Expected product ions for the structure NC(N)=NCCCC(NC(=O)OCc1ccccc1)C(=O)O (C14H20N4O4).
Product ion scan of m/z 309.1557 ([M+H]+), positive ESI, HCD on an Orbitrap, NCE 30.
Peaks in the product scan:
BEGIN PEAKS
pic 60.0553 / 7 (CH6N3+)
pic 70.0647 / 13 (C4H8N+)
pic 84.0439 / 14 (C4H6NO+)
pic 91.0538 / 100 (C7H7+)
pic 108.0803 / 3 (C7H10N+)
pic 112.0864 / 4 (C5H10N3+)
pic 115.0863 / 3 (C5H11N2O+)
pic 116.0701 / 40 (C5H10NO2+)
pic 144.0651 / 27 (C6H10NO3+)
pic 150.1022 / 4
pic 158.0807 / 5 (C7H12NO3+)
pic 159.0646 / 5 (C7H11O4+)
pic 176.0915 / 12 (C7H14NO4+)
pic 201.0981 / 3 (C7H13N4O3+)
pic 206.1172 / 4 (C12H16NO2+)
pic 220.1440 / 3 (C12H18N3O+)
pic 248.1389 / 17 (C13H18N3O2+)
pic 265.1654 / 10 (C13H21N4O2+)
pic 309.1558 / 25 (C14H21N4O4+)
END PEAKS
